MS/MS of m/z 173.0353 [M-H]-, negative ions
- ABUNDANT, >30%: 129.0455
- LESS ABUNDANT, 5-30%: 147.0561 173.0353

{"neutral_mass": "174.0429", "formula": "C9H6N2O2", "smiles": "O=C(O)c1cnc2cccnc2c1", "instrument": "Orbitrap ID-X", "collision_energy": "20% (normalized)"}
